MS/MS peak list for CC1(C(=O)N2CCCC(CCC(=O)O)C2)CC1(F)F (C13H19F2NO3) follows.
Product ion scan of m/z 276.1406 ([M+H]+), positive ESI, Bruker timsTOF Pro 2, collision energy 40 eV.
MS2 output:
LARGE (> 30 %): [91.0361 / 96.0816]
MEDIUM (5–30 %): [71.0301 / 79.0549 / 81.0708 / 93.0703 / 95.0862 / 105.0705 / 119.0311 / 119.0861 / 140.1077 / 142.0700 / 168.1192 / 186.1092 / 190.1237 / 214.1051]
